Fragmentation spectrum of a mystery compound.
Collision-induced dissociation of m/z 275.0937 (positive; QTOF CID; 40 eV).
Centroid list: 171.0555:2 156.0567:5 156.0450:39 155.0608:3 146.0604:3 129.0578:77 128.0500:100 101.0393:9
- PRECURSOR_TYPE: [M+H]+
- What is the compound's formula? C16H10N4O
- Proposed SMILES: c1ccc(-c2noc(-c3cccc4cnccc34)n2)nc1
